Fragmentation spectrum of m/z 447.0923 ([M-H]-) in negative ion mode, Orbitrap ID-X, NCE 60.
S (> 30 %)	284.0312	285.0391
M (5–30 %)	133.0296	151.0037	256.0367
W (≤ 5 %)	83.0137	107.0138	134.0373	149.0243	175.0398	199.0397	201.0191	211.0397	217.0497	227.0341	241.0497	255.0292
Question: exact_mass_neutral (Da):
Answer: 448.1006
Question: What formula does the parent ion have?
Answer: C21H19O11-
Question: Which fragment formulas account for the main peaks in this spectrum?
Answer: 285.0391 C15H9O6-; 284.0312 C15H8O6-; 256.0367 C14H8O5-; 175.0398 C10H7O3-; 151.0037 C7H3O4-; 133.0296 C8H5O2-
Question: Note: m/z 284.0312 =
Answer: C15H8O6-
Question: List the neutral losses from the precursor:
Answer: C6H10O5 (an anhydrohexose) to 285.0391
Question: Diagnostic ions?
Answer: 151.0037 = flavonoid A-ring RDA ion (1,3A-)
Question: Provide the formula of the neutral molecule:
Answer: C21H20O11
Question: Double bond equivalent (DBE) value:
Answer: 12
Question: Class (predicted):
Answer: Flavonoid glycosides
Question: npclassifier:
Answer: Shikimates and Phenylpropanoids / Flavonoids
Question: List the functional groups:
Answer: phenol; alcohol; glycoside; benzene ring
Question: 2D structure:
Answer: O=c1cc(-c2ccc(O)c(O)c2)oc2cc(OC3OC(CO)C(O)C(O)C3O)cc(O)c12
Question: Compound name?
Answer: Cynaroside
